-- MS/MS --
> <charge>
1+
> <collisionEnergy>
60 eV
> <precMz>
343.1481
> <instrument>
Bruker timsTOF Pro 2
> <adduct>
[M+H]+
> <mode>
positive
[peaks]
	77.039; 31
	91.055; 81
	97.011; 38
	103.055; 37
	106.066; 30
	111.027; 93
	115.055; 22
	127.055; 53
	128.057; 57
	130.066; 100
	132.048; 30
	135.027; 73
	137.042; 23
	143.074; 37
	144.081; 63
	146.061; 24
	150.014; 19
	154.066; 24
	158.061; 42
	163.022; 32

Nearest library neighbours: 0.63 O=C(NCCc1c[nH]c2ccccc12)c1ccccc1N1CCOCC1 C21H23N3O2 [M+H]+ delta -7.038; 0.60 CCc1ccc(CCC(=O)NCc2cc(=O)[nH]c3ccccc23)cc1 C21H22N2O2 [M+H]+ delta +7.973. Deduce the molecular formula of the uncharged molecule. C19H22N2O2S. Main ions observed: 144.081 C10H10N+; 135.027 C8H7S+; 130.066 C9H8N+; 111.027 C6H7S+; 91.055 C7H7+. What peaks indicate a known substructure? 91.055 = benzyl/tropylium, 77.039 = phenyl. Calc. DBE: 10. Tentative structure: CC(=O)N(C)Cc1cccc(NC(=O)C2CC2c2ccc(C)s2)c1.
